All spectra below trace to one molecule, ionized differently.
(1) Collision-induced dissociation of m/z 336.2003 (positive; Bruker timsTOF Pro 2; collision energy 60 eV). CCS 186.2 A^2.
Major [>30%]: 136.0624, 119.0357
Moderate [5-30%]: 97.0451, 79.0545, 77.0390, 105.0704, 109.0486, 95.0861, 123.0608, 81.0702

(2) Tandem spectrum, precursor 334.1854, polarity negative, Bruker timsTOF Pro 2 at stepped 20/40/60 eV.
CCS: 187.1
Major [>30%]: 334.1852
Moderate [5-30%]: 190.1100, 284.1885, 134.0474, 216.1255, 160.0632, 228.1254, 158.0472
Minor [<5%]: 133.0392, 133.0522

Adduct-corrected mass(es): 335.1930 from 336.2003 as [M+H]+; 335.1927 from 334.1854 as [M-H]-.
{"formula": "C17H23F2N5", "fragments": "from the [M-H]- precursor, 284.1885 C16H22N5-; 216.1255 C11H14N5-; 190.1100 C9H12N5-; 160.0632 C7H6N5-; 134.0474 C5H4N5-", "smiles": "CC(C)(C)n1ncc2c(NC3CCC4(CC3)CC4(F)F)ncnc21", "name": "1-tert-butyl-N-{1,1-difluorospiro[2.5]octan-6-yl}-1H-pyrazolo[3,4-d]pyrimidin-4-amine"}
